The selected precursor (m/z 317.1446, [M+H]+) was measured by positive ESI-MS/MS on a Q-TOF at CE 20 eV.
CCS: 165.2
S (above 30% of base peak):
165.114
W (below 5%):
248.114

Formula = C11H15F3N8
Precursor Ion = C11H16F3N8+
Fragments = 165.114 C8H13N4+
Groups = tertiary amine, piperidine, trifluoromethyl
Smiles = FC(F)(F)Cn1nnnc1CN1CCCCC1c1nc[nH]n1
